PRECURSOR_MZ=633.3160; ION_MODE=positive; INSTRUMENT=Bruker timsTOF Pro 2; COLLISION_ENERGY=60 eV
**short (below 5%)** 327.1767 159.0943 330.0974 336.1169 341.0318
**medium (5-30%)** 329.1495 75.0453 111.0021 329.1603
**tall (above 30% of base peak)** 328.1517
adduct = [2M+Na]+
neutral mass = 305.1627
formula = C17H23NO4
fragments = 328.1517 C17H23NNaO4+; 75.0453 C3H7O2+
smiles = COC(=O)C1CN(C(=O)Cc2c(C)cc(C)cc2C)CCO1
